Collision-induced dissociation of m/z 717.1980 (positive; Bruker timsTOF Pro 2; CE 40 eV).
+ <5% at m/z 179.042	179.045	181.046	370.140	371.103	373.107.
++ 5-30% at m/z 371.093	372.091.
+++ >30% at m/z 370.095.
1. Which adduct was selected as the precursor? [2M+Na]+
2. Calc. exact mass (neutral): 347.1052
3. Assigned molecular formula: C15H17N5O3S
4. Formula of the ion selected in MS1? C30H34N10NaO6S2+
5. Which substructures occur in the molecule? amide; benzene ring
6. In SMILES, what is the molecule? CC(=O)NCC(=O)NCC(=O)Nc1nnc(Cc2ccccc2)s1
